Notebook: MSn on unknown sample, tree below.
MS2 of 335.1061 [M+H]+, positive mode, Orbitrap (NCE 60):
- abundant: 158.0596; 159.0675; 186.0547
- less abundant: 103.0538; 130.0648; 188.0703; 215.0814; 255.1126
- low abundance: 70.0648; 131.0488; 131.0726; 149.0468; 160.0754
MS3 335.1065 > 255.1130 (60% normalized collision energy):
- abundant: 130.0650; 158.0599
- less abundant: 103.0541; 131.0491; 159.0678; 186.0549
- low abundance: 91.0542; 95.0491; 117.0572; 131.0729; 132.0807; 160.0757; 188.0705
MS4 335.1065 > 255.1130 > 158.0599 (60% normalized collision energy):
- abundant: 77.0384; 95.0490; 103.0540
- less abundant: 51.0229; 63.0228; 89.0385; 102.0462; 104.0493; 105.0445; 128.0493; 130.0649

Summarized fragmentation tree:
C16H19N2O4S+ -(CH4O2S)-> C15H15N2O2+ -(C5H7NO)-> C10H8NO+
Question: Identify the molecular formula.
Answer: C16H18N2O4S
Question: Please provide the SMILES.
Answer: Cc1nc(-c2ccco2)ccc1C(=O)N1CCC(S(C)(=O)=O)C1
